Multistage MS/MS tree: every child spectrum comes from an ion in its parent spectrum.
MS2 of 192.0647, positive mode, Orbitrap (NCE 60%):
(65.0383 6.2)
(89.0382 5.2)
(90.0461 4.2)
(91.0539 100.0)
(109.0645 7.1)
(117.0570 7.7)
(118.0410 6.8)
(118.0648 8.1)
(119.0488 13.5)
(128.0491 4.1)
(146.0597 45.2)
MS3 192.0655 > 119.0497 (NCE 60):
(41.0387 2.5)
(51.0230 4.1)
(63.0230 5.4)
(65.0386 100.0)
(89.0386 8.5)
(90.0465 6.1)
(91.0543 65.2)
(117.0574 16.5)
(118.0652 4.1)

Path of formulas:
C10H10NO3+ -(C2H3NO2)-> C8H7O+
adduct: [M+H]+
formula: C10H9NO3
smiles: O=C(O)CN1Cc2ccccc2C1=O
